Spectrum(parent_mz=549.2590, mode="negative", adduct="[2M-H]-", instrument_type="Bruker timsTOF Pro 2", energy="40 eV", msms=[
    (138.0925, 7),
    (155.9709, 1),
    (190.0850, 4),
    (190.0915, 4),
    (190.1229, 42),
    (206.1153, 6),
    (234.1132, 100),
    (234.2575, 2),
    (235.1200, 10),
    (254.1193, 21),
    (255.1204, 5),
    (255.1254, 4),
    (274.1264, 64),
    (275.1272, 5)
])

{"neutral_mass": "275.1333", "formula": "C13H19F2NO3", "groups": "carboxylic acid; amide; piperidine", "smiles": "CC1C(C(=O)N2CCCC(CCC(=O)O)C2)C1(F)F", "name": "rac-3-{1-[(1R,3S)-2,2-difluoro-3-methylcyclopropanecarbonyl]piperidin-3-yl}propanoic acid"}
